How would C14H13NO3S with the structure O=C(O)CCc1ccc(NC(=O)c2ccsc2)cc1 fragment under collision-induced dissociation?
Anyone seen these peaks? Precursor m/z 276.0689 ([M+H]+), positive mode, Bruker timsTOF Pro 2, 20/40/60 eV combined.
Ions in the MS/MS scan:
high: 110.991 [C5H3OS+]; 216.048 [C12H10NOS+]. mid: 82.996 [C4H3S+]; 258.059 [C14H12NO2S+]; 276.070 [C14H14NO3S+]. low: 107.050; 118.066 [C8H8N+]; 230.064 [C13H12NOS+].
